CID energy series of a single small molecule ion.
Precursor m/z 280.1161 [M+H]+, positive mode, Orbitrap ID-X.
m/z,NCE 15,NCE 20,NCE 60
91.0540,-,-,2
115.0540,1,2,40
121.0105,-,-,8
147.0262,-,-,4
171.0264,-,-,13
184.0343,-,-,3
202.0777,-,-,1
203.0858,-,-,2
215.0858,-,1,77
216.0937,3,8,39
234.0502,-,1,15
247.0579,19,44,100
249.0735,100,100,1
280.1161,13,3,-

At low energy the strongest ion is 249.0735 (C17H13S+), but at high energy 247.0579 (C17H11S+) outgrows it.
fragments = 249.0735 C17H13S+, 247.0579 C17H11S+, 234.0502 C16H10S+
formula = C18H17NS
smiles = c1ccc(Sc2ccccc2CNC)c2ccccc12
name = IFN alpha-IFNAR-IN-1
